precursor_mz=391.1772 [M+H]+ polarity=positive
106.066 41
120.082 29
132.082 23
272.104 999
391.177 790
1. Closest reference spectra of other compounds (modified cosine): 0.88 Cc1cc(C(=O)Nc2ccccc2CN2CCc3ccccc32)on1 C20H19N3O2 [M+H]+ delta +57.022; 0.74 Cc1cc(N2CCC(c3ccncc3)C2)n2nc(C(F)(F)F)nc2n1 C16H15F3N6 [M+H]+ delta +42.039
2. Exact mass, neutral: 390.1692
3. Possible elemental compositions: C13H24FN8O3P (+1.6 ppm), C22H22N4O3 (+1.9 ppm), C15H30F3N2O2PS (-4.7 ppm), C20H32Cl2O3 (-7.5 ppm); 111 CHNOPSFCl formulas within 10 ppm
4. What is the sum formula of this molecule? C22H22N4O3
5. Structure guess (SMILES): O=C1NC(=O)NC12CC(C(=O)Nc1ccccc1CN1CCc3ccccc31)C2
6. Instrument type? Bruker timsTOF Pro 2
7. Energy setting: 20 eV
8. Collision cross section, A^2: 198.4
